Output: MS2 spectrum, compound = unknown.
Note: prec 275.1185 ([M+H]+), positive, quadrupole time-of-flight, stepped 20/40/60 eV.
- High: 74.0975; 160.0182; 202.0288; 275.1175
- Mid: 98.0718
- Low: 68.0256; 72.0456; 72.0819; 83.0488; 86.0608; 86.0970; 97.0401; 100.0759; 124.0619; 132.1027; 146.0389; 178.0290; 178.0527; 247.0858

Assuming [M+H]+, what neutral mass results? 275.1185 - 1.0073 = 274.1112 Da.
Neutral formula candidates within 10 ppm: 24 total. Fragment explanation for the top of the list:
C18H14N2O +2.2 ppm, 99%
C10H18N4O3S +4.6 ppm, 100%
C11H11FN8 +7.9 ppm, 98%
Spectrum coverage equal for C10H18N4O3S and C18H14N2O. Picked C10H18N4O3S, +4.6 ppm, RDBE 4.
Fragment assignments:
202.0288 C6H8N3O3S+, loss of diethylamine (C4H11N)
160.0182 C4H6N3O2S+, loss of C6H13NO
100.0759 C5H10NO+, loss of C5H9N3O2S
98.0718 C4H8N3+, loss of C6H11NO3S
74.0975 C4H12N+, loss of C6H7N3O3S
Explained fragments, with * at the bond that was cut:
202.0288 *C(=O)CS(=O)(=O)c1nnc(CC)[nH]1
160.0182 *S(=O)(=O)c1nnc(CC)[nH]1
100.0759 *C(=O)N(CC)CC
98.0718 *c1nnc(CC)[nH]1
Annotated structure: N,N-diethyl-2-[(5-ethyl-4H-1,2,4-triazol-3-yl)sulfonyl]acetamide (C10H18N4O3S), CCc1nnc(S(=O)(=O)CC(=O)N(CC)CC)[nH]1
Isomers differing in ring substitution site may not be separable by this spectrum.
